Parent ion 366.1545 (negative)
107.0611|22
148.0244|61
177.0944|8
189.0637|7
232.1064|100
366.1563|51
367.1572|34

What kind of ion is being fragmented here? [M-H]-
Empirical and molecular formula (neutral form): C17H20F3N5O
Annotated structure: Cc1cc(NC(=O)N(C)CC2CCc3nc(C(F)(F)F)cn3C2)ccn1
Which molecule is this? 3-methyl-1-(2-methylpyridin-4-yl)-3-{[2-(trifluoromethyl)-5H,6H,7H,8H-imidazo[1,2-a]pyridin-6-yl]methyl}urea
Instrument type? Bruker timsTOF Pro 2
CE: stepped 20/40/60 eV
CCS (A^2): 199.0
